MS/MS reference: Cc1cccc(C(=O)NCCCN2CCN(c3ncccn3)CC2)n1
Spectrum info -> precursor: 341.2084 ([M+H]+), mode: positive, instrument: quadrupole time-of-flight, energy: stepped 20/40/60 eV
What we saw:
**large, >30%** 92.050, 120.045, 149.072, 177.103, 341.210
**medium, 5-30%** 119.061, 122.071
**small, <5%** 148.088, 159.093
